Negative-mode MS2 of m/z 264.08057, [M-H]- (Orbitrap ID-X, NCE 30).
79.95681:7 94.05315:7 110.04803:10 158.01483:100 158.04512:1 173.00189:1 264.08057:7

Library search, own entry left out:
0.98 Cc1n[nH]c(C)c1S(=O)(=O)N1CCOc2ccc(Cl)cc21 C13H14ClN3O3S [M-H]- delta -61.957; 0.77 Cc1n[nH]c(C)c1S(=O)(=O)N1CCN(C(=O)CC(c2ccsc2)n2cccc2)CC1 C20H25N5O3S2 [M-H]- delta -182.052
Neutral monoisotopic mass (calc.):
265.0885
Formula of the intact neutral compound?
C12H15N3O2S
Precursor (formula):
C12H14N3O2S-
Assign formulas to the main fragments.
158.01483 C5H6N2O2S-, 94.05315 C5H6N2-
Write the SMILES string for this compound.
Cc1n[nH]c(C)c1S(=O)(=O)N(C)c1ccccc1
